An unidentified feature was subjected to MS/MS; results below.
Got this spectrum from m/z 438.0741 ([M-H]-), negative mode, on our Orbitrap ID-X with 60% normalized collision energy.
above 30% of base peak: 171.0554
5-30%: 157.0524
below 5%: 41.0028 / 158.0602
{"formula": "C19H16F3N3O4S", "smiles": "O=c1ccc(-c2ccccc2)nn1CCNS(=O)(=O)c1ccc(OC(F)(F)F)cc1"}
